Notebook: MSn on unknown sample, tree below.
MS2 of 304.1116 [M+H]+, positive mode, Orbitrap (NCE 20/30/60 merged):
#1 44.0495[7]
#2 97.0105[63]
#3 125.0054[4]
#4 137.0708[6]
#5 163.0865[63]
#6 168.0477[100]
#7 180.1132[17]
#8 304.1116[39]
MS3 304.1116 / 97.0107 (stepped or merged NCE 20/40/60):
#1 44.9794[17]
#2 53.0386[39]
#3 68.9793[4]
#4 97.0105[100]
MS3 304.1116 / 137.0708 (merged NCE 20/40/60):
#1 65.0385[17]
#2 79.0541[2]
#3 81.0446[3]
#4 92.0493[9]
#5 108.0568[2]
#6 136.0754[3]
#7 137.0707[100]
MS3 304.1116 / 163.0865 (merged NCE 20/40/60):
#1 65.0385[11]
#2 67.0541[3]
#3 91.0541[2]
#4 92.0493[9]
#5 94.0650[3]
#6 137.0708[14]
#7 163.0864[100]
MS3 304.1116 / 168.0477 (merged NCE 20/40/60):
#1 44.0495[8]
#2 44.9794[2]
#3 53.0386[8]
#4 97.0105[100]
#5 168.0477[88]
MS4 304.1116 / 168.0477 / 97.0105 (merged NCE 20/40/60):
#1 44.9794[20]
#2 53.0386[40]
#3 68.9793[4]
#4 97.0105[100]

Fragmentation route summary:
C15H18N3O2S+, minus C10H13N3O2 gives C5H5S+
C15H18N3O2S+, minus C8H9NOS gives C7H9N2O+
C15H18N3O2S+, minus C6H7NOS gives C9H11N2O+
C15H18N3O2S+, minus C7H8N2O gives C8H10NOS+, minus C3H5NO gives C5H5S+
Question: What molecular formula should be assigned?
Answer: C15H17N3O2S
Question: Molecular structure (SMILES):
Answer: O=C(Cc1cccs1)NCCn1nc2c(cc1=O)CCC2
